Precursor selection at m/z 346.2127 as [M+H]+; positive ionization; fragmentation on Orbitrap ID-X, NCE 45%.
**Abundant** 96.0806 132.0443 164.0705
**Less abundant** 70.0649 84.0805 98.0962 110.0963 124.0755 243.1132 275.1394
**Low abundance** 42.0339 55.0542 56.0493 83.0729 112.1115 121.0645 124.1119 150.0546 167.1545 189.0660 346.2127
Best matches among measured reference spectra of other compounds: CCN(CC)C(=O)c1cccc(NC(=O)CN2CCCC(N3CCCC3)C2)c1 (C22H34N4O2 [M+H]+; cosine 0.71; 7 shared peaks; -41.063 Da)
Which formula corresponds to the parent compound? C19H27N3O3
Diagnostic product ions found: 84.0805 = tetrahydropyridinium (piperidine type); 70.0649 = pyrrolinium (proline/pyrrolidine immonium)
Identify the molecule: methyl 2-({[4-(1-pyrrolidinyl)-1-piperidinyl]acetyl}amino)benzoate
Top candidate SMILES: COC(=O)c1ccccc1NC(=O)CN1CCC(N2CCCC2)CC1
